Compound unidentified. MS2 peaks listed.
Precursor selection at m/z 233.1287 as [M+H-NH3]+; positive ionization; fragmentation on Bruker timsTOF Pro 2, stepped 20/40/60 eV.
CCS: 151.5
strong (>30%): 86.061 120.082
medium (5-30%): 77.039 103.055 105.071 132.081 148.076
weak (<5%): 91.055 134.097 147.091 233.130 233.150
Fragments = 120.082 C8H10N+, 103.055 C8H7+, 86.061 C4H8NO+
Diagnostic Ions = 91.055 = benzyl/tropylium, 77.039 = phenyl
Formula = C13H19N3O2
Groups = amide; primary amine; secondary amine; benzene ring; morpholine
Smiles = NC(CNC(=O)C1COCCN1)c1ccccc1
